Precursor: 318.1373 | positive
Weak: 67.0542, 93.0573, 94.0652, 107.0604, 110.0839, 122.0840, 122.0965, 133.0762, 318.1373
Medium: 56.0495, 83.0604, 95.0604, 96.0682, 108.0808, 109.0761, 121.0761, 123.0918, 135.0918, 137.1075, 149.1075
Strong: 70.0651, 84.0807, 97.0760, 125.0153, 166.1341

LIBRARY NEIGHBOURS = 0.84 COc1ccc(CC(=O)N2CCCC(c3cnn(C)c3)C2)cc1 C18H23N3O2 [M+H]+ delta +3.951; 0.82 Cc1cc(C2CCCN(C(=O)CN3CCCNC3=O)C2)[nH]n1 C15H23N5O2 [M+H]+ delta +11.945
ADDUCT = [M+H]+
NEUTRAL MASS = 317.1295
FORMULA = C17H20ClN3O
PRECURSOR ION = C17H21ClN3O+
SMILES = Cn1cncc1C1CCCN(C(=O)Cc2ccccc2Cl)C1
INSTRUMENT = Orbitrap ID-X
COLLISION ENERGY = NCE 60
